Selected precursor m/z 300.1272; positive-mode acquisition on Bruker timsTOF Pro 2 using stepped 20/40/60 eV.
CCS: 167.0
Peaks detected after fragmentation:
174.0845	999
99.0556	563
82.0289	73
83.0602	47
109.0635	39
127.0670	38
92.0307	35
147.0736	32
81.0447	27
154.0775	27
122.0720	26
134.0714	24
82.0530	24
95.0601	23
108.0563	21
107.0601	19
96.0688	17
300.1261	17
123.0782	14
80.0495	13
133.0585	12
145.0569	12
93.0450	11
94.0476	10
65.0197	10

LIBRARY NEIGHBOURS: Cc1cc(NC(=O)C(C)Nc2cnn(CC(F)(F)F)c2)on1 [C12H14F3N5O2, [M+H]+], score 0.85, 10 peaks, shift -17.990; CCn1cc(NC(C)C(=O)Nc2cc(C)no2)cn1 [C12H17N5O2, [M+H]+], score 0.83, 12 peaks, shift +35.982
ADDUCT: [M+H]+
CANDIDATE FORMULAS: C12H15F2N5O2 (+1.8 ppm), C10H21NO9 (-5.7 ppm), C18H13N5 (+9.5 ppm), C10H14F5N5 (+10.0 ppm); 27 CHNOPSFCl formulas within 10 ppm
FORMULA: C12H15F2N5O2
FRAGMENTS: 174.0845 C7H10F2N3+; 99.0556 C4H7N2O+; 83.0602 C4H7N2+; 82.0289 C4H4NO+
SMILES: Cc1cc(NC(=O)C(C)Nc2cnn(CC(F)F)c2)on1
